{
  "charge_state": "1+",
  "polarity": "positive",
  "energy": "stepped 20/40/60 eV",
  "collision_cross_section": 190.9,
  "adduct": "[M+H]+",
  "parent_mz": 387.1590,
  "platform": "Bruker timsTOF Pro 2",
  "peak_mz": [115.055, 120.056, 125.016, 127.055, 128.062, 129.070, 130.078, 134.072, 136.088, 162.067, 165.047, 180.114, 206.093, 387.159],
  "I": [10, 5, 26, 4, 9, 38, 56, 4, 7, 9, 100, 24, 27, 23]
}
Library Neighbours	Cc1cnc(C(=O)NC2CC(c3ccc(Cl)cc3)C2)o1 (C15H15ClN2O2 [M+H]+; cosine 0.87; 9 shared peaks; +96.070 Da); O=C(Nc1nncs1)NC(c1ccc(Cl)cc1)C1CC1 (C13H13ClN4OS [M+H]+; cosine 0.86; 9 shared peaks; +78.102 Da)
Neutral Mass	386.1510
Formula	C20H23ClN4O2
Diagnostic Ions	125.016 = chlorobenzyl
Rdbe	11
Groups	urea, benzene ring, pyridine, morpholine, aryl chloride
Smiles	O=C(Nc1cccnc1N1CCOCC1)NC(c1ccc(Cl)cc1)C1CC1
